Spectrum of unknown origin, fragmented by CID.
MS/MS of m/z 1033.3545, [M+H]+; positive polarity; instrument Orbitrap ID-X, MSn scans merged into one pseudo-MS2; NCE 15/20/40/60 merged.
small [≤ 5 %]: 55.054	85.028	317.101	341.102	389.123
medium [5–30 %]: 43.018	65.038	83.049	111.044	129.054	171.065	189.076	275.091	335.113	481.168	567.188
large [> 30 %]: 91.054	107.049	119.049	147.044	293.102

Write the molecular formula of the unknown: C49H60O24. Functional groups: ester, ketone, phenol, alcohol, glycoside, benzene ring. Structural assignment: CC(=O)OC1C(OC2C(C)OC(Oc3cc(O)c(C4OCC(O)C(O)C4OC4OC(C)C(O)C(O)C4O)c(O)c3C(=O)CCc3ccc(O)cc3)C(OC(=O)C=Cc3ccc(O)cc3)C2O)OC(C)C(O)C1O.
